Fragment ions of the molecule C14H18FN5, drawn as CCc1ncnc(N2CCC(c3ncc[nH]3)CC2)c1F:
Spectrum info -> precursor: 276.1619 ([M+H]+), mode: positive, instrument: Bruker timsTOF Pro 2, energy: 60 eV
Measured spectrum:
81.0454   46 <C4H5N2+>, 106.0531   51, 107.0609   67 <C6H7N2+>, 119.0608   100 <C7H7N2+>, 127.0566   34, 135.0920   31 <C8H11N2+>, 154.0780   33 <C7H9FN3+>
